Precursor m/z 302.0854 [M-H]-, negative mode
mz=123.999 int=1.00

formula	C16H17NO3S
precursor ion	C16H16NO3S-
fragments	123.999 C6H4OS-
smiles	COc1ccccc1CNC(=O)CSc1ccc(O)cc1
name	2-[(4-hydroxyphenyl)sulfanyl]-N-[(2-methoxyphenyl)methyl]acetamide
instrument	Bruker timsTOF Pro 2
collision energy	60 eV
ccs	166.8
